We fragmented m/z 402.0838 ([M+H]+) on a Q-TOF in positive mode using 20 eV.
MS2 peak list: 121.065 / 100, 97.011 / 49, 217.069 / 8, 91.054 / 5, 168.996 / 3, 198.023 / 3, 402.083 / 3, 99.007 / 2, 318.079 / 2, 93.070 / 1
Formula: C20H19NO4S2
Smiles: COC(=O)c1ccc(C(=O)N(Cc2cccs2)Cc2ccccc2OC)s1
